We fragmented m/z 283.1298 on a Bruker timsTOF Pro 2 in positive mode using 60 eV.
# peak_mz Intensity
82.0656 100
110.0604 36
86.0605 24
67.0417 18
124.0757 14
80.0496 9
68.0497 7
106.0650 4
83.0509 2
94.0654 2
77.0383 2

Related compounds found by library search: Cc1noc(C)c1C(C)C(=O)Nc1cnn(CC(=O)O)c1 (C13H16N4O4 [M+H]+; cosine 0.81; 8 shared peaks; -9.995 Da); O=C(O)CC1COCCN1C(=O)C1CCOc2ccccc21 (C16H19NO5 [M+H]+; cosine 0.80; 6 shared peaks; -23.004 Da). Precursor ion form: [M+H]+. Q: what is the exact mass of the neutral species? 282.1216. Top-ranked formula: C13H18N2O5. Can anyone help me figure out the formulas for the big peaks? 124.0757 C7H10NO+; 110.0604 C6H8NO+; 106.0650 C7H8N+; 86.0605 C4H8NO+; 82.0656 C5H8N+; 80.0496 C5H6N+; 68.0497 C4H6N+; 67.0417 C4H5N+. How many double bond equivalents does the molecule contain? 6. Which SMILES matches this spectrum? c1(C)onc(C)c1C(C)C(=O)N1CCOCC1C(=O)O.
